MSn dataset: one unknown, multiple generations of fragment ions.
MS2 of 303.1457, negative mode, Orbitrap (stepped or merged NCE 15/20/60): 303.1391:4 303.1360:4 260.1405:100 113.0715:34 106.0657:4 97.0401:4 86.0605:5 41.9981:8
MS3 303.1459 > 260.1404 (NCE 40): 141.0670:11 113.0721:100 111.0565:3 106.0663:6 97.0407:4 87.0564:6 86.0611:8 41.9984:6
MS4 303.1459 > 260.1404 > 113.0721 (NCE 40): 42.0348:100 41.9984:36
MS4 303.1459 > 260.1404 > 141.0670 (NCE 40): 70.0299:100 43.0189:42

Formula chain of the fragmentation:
C15H19N4O3- -(CHNO)-> C14H18N3O2- -(C9H9NO)-> C5H9N2O-
C15H19N4O3- -(CHNO)-> C14H18N3O2- -(C8H9N)-> C6H9N2O2-
1. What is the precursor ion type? [M-H]-
2. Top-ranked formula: C15H20N4O3
3. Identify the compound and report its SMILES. Cc1ccc(N2CCC(NC(=O)C(C)NC(N)=O)C2=O)cc1
